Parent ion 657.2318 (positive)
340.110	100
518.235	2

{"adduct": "[2M+Na]+", "formula": "C16H19N3O2S", "instrument": "Bruker timsTOF Pro 2", "collision_energy": "20 eV", "ccs": "243.4"}
